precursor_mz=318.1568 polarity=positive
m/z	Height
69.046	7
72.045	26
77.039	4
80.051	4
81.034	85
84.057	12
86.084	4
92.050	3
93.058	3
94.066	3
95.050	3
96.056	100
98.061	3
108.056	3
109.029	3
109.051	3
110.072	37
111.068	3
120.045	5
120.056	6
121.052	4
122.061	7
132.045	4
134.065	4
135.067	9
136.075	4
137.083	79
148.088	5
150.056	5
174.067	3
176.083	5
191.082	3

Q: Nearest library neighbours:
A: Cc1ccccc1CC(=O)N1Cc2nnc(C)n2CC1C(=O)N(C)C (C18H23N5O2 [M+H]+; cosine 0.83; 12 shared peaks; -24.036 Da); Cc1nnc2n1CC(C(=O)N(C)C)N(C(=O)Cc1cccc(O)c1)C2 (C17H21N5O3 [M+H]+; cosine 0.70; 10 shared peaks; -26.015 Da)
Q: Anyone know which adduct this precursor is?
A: [M+H]+
Q: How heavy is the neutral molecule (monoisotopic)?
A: 317.1488
Q: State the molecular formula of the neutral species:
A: C15H19N5O3
Q: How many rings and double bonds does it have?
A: 9
Q: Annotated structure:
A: Cc1nnc2n1CC(C(=O)N(C)C)N(C(=O)Cc1ccoc1)C2
Q: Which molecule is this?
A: 7-[2-(furan-3-yl)acetyl]-N,N,3-trimethyl-5H,6H,7H,8H-[1,2,4]triazolo[4,3-a]pyrazine-6-carboxamide
Q: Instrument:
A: Bruker timsTOF Pro 2
Q: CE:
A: 60 eV
Q: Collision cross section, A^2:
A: 169.6
